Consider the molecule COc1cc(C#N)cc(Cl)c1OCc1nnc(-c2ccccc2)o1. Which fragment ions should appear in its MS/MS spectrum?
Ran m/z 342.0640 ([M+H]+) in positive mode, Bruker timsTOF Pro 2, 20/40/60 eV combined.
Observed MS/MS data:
up to 5%: [117.057 [C8H7N+], 131.056]
5 to 30%: [77.038 [C6H5+], 91.042, 159.056 [C9H7N2O+], 342.064 [C17H13ClN3O3+]]
over 30%: [103.054, 105.034 [C7H5O+], 118.053 [C7H6N2+], 160.064]
Collision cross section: 180.8
